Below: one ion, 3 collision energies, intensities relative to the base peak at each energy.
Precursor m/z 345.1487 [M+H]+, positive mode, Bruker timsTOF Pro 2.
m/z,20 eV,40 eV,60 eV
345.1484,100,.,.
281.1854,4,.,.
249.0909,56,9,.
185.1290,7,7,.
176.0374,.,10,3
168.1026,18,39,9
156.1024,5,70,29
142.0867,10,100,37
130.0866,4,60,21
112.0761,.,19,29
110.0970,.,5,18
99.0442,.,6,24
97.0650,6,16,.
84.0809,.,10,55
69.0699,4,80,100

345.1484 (C15H25N2O5S+) is most intense at low collision energy but is overtaken by 69.0699 (C5H9+) at high collision energy.
1. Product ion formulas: 249.0909 C9H17N2O4S+, 130.0866 C6H12NO2+, 112.0761 C6H10NO+, 110.0970 C7H12N+, 99.0442 C5H7O2+, 97.0650 C6H9O+, 84.0809 C5H10N+, 69.0699 C5H9+
2. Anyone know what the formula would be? C15H24N2O5S
3. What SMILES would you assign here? O=C(O)C1CCCN(S(=O)(=O)C2CN(C(=O)C3CCCC3)C2)C1
